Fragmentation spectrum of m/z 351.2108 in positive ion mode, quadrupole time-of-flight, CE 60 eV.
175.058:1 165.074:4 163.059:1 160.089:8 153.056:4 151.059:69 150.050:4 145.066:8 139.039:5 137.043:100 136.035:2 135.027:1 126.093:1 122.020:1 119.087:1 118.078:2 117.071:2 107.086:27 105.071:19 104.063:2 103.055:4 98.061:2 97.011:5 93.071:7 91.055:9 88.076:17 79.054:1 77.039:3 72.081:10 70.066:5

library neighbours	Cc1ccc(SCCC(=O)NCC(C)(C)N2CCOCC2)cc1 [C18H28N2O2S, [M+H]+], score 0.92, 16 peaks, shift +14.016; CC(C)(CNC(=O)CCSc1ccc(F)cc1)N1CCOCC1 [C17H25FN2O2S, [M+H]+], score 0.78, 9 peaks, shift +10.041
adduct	[M+H]+
neutral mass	350.2028
candidate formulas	C19H30N2O2S (+2.1 ppm), C17H32FO4P (+3.7 ppm), C16H29ClF2N4 (-3.9 ppm), C21H28F2O2 (-6.3 ppm); 35 CHNOPSFCl formulas within 10 ppm
formula	C19H30N2O2S
smiles	Cc1ccc(SCCC(=O)NCC(C)(C)N2CCOCC2)cc1C
